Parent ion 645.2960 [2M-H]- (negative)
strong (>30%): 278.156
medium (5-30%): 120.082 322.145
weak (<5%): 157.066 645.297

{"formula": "C20H21NO3", "smiles": "CC(C(=O)O)c1cccc(NC(=O)CC2CCc3ccccc32)c1", "instrument": "Bruker timsTOF Pro 2", "collision_energy": "20/40/60 eV combined", "ccs": "248.4"}
